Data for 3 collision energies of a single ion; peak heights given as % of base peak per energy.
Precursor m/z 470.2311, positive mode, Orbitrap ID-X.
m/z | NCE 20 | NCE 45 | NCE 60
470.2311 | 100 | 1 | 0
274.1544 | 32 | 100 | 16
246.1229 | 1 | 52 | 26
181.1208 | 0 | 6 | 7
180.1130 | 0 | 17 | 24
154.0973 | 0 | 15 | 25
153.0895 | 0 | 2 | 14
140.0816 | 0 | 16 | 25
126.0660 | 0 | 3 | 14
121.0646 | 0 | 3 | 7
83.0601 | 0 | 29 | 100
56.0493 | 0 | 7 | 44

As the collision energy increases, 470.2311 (C25H33ClN5O2+) gives way to 83.0601 (C4H7N2+) as the dominant ion.
- Ionized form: [M+H]+
- Identify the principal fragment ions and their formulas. 274.1544 C15H20N3O2+; 246.1229 C13H16N3O2+; 180.1130 C9H14N3O+; 154.0973 C7H12N3O+; 140.0816 C6H10N3O+; 126.0660 C5H8N3O+; 83.0601 C4H7N2+; 56.0493 C3H6N+
- What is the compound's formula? C25H32ClN5O2
- Which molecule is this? nefazodone
- Predicted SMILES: CCc1nn(CCCN2CCN(c3cccc(Cl)c3)CC2)c(=O)n1CCOc1ccccc1
